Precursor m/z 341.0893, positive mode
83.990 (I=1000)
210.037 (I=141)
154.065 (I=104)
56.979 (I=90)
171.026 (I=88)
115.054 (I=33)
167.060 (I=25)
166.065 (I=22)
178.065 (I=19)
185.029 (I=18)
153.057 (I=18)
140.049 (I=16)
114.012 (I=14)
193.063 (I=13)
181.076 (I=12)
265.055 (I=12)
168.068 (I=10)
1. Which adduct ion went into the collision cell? [M+H]+
2. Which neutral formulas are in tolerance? C10H18Cl2N6O3 (+0.8 ppm), C17H16N4S2 (+1.1 ppm), C12H17FO10 (+4.3 ppm); 48 CHNOPSFCl formulas within 5 ppm
3. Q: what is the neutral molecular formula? C17H16N4S2
4. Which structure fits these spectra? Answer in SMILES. c1ccc(-c2nn3c(CSCCC)nnc3s2)c2ccccc12
5. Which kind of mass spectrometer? Orbitrap ID-X
6. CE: 60% (normalized)
